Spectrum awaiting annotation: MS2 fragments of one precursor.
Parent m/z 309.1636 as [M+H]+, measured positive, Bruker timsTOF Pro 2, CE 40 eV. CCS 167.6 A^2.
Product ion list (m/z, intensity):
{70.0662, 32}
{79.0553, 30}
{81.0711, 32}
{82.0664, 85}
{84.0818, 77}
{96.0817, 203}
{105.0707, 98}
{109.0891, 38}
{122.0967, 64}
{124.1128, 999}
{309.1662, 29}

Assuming [M+H]+, subtracting the adduct gives 309.1636 - 1.0073 = 308.1563 Da for the neutral.
Of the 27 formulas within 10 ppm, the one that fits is C16H24N2O2S (+1.5 ppm, RDBE 6).
Proposed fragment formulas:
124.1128 C8H14N+, loss of C8H11NO2S
122.0967 C8H12N+, loss of C8H13NO2S
109.0891 C7H11N+, loss of C9H14NO2S
105.0707 C8H9+, loss of C8H16N2O2S
96.0817 C6H10N+, loss of C10H15NO2S
84.0818 C5H10N+, loss of C11H15NO2S; tetrahydropyridinium (piperidine type)
82.0664 C5H8N+, loss of C11H17NO2S
Q: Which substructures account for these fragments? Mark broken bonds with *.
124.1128 *C1CCN(C2CC2)CC1
122.0967 *C1CCN(C2CC2)CC1
109.0891 *CCN(CC*)C1CC1
105.0707 *CCc1ccccc1
Matched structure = N-(1-cyclopropylpiperidin-4-yl)-2-phenylethane-1-sulfonamide, C16H24N2O2S, N(C1CCN(C2CC2)CC1)S(=O)(=O)CCc1ccccc1
